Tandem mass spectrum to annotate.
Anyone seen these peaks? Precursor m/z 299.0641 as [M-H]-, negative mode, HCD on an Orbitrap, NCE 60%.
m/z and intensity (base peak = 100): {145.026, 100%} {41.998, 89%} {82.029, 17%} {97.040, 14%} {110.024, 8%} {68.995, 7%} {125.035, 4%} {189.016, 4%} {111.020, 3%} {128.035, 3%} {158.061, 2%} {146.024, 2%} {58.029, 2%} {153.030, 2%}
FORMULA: C13H11F3N2O3
SMILES: O=C1CCC(NC(=O)c2ccccc2C(F)(F)F)C(=O)N1
